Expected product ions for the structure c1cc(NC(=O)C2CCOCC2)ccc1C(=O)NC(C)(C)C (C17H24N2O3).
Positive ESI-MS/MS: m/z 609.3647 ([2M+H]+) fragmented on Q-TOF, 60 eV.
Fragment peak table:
w (<5%): 94.064 231.112 305.184
m (5-30%): 85.065 120.044 232.097
s (>30%): 137.071 249.123
CCS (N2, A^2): 257.3
